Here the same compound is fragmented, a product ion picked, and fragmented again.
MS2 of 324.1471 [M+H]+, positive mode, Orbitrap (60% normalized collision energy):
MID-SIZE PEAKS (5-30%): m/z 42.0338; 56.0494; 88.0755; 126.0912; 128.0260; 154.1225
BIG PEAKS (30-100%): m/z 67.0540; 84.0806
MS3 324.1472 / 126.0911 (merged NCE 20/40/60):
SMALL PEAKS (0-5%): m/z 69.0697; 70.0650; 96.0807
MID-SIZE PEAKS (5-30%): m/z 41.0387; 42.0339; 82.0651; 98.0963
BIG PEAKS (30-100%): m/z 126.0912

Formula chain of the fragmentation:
C16H23ClN3O2+, minus C9H11ClN2O gives C7H12NO+
Question: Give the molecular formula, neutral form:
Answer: C16H22ClN3O2
Question: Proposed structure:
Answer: O=C(NCC1(N2CCOCC2)CCC1)Nc1ccccc1Cl
